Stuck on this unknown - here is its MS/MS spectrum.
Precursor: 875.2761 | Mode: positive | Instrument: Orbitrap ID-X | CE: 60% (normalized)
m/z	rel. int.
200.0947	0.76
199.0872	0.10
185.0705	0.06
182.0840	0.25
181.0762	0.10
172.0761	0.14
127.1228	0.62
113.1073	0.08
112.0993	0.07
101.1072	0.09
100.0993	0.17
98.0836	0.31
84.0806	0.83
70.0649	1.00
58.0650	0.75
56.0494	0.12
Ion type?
[M+H]+
Q: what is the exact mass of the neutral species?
874.2716
Molecular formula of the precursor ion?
C47H45ClFN6O6S+
Top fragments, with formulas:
84.0806 C5H10N+; 70.0649 C4H8N+; 58.0650 C3H8N+
Peak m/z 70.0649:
C4H8N+
What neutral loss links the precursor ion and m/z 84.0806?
C42H35ClFN5O6S
Which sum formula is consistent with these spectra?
C47H44ClFN6O6S
Compute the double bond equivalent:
28
What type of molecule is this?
Phenylpropanoic acids
What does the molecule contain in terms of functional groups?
carboxylic acid; methoxy; tertiary amine; benzene ring; piperazine; thiophene; pyrimidine
Please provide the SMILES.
COc1ccccc1-c1nccc(COc2ccccc2CC(Oc2ncnc3sc(-c4ccc(F)cc4)c(-c4ccc(OCCN5CCN(C)CC5)c(Cl)c4C)c23)C(=O)O)n1
